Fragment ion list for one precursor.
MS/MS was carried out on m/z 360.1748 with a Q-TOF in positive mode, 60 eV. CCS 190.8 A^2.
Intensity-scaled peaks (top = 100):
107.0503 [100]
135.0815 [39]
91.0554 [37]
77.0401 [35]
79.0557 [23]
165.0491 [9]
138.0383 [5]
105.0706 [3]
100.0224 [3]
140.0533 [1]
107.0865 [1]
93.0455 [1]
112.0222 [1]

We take [M+H]+, so the intact neutral weighs 360.1748 - 1.0073 = 359.1675 Da.
Filtering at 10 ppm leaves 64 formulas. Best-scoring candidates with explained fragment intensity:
C12H25N9S2 +0.2 ppm, 100%
C19H25N3O2S +2.2 ppm, 100%
C14H26ClN7S +4.5 ppm, 100%
Candidates C19H25N3O2S and C12H25N9S2 explain the spectrum equally; C19H25N3O2S is correct (+2.2 ppm, RDBE 9).
Top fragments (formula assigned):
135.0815 C9H11O+, loss of C10H15N3OS
107.0503 C7H7O+, loss of C12H19N3OS
91.0554 C7H7+, loss of C12H19N3O2S; benzyl/tropylium
79.0557 C6H7+, loss of C13H19N3O2S
77.0401 C6H5+, loss of C13H21N3O2S; phenyl
Pieces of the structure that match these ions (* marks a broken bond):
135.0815 *Cc1cccc(OCC)c1
91.0554 *Cc1cccc(*)c1
79.0557 *c1cccc(*)c1
77.0401 *c1cccc(*)c1
We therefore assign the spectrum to CCOc1cccc(CN2CCC(NC(C)=O)(c3nc(C)cs3)C2)c1, a compound of formula C19H25N3O2S.
